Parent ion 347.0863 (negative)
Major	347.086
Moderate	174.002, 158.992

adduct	[M-H]-
formula	C17H17FN2O3S
smiles	O=C1CCC(NS(=O)(=O)c2ccc(F)cc2)C(c2ccccc2)N1
instrument	Orbitrap ID-X
collision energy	20% (normalized)
